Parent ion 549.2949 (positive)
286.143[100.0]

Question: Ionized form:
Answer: [2M+Na]+
Question: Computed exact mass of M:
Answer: 263.1521
Question: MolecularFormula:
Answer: C15H21NO3
Question: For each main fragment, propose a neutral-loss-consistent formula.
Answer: 286.143 C15H21NNaO3+
Question: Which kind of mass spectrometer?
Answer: Bruker timsTOF Pro 2
Question: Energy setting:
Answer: 40 eV
Question: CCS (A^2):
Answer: 283.3
